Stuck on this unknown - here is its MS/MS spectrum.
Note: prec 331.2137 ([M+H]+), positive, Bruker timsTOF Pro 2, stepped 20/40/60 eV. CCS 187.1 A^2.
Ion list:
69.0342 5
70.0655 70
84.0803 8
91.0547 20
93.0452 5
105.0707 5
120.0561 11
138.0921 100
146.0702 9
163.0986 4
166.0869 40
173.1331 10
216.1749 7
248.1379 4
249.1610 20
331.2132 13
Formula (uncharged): C18H26N4O2. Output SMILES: c1(C)cnn(CC2CCCN2C(=O)C2CC(=O)N(CC3CC3)C2)c1.
